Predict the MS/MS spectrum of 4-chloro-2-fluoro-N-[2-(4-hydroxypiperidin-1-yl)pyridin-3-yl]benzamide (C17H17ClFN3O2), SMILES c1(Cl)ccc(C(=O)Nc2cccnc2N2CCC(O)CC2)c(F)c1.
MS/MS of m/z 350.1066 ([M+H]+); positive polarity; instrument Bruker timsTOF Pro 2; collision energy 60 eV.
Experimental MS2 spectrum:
S (above 30% of base peak) at m/z 122.072 [C6H8N3+], 93.045 [C5H5N2+].
M (5-30%) at m/z 148.087 [C8H10N3+], 120.056 [C6H6N3+], 95.060 [C5H7N2+], 133.064, 81.045, 156.986 [C7H3ClFO+], 131.061 [C8H7N2+], 78.034 [C5H4N+].
W (below 5%) at m/z 134.071 [C7H8N3+], 146.072, 109.064, 128.991 [C6H3ClF+], 147.079, 68.050 [C4H6N+].
Collision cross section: 183.0
